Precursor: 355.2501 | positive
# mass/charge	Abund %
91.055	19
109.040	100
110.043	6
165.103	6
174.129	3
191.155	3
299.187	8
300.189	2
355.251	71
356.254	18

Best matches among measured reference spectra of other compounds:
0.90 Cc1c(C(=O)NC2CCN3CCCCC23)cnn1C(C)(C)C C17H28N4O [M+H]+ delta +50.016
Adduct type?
[M+H]+
Anyone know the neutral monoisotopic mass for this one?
354.2420
What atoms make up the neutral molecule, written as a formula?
C21H30N4O
Determine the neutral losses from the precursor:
C4H8 (butene) to 299.187
Give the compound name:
N-(1-benzyl-5-methylpyrrolidin-3-yl)-1-tert-butyl-5-methyl-1H-pyrazole-4-carboxamide
Annotation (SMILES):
O=C(NC1CC(C)N(Cc2ccccc2)C1)c1cnn(C(C)(C)C)c1C
Instrument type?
Bruker timsTOF Pro 2
Energy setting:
stepped 20/40/60 eV
CCS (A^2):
193.7
